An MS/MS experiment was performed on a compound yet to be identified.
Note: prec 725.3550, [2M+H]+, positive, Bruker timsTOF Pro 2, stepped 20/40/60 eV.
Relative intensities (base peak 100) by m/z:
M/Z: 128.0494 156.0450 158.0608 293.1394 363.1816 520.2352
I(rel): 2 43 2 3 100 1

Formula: C21H22N4O2. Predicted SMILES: CC(C)c1nnc(C23CCC2CCN3C(=O)c2cncc3ccccc23)o1.
